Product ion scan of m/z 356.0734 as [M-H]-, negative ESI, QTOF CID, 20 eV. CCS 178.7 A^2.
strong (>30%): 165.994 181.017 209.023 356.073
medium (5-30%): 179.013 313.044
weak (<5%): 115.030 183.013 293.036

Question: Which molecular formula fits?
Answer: C14H14ClF2N5O2
Question: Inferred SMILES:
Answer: COc1cc(-n2cnnn2)c(Cl)cc1C(=O)NC1CCCC1(F)F
Question: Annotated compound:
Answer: 5-chloro-N-(2,2-difluorocyclopentyl)-2-methoxy-4-(1H-1,2,3,4-tetrazol-1-yl)benzamide
